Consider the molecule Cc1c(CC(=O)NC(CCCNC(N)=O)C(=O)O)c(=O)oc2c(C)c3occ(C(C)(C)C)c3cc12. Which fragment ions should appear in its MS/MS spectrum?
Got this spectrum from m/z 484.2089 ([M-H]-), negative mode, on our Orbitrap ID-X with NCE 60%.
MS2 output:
   Peak m/z intensity %
   131.0816         100
   241.1218           9
   255.1372           3
   283.1321          12
